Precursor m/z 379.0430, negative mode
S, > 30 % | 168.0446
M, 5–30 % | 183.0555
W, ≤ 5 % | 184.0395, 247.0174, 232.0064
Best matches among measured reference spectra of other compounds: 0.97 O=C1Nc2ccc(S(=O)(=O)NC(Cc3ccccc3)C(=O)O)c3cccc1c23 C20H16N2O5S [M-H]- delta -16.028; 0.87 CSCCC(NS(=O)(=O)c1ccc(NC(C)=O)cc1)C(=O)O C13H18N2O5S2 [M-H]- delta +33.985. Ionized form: [M-H]-. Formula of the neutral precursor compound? C16H16N2O5S2. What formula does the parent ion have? C16H15N2O5S2-. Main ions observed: 247.0174 C11H7N2O3S-. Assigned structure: c1cc2c3c(ccc(S(=O)(=O)NC(CCSC)C(=O)O)c3c1)NC2=O. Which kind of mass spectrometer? Orbitrap ID-X. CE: NCE 60.
